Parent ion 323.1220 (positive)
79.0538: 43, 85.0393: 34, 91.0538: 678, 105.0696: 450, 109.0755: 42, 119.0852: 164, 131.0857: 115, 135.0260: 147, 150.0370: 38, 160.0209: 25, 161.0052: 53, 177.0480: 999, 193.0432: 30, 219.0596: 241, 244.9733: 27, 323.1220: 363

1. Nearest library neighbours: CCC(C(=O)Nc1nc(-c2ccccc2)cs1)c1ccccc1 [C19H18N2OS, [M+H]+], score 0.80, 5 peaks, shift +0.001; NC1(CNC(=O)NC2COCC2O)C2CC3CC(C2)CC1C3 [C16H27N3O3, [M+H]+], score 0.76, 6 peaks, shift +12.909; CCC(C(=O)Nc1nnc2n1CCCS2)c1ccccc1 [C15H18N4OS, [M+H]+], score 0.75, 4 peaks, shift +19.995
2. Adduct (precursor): [M+H]+
3. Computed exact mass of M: 322.1140
4. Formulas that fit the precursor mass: C16H19FN2O2S (-1.3 ppm), C19H18N2OS (+2.3 ppm), C11H14N8O4 (+2.9 ppm), C17H20FO3P (+4.1 ppm); 31 CHNOPSFCl formulas within 5 ppm
5. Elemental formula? C19H18N2OS
6. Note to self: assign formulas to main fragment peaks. 177.0480 C9H9N2S+, 135.0260 C8H7S+, 119.0852 C9H11+, 105.0696 C8H9+, 91.0538 C7H7+
7. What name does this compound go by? N'-(3-phenylbutylidene)-1-benzothiophene-3-carbohydrazide
8. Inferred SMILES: CC(CC=NNC(=O)c1csc2ccccc12)c1ccccc1
9. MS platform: Orbitrap ID-X
10. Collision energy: merged NCE 20/30/60
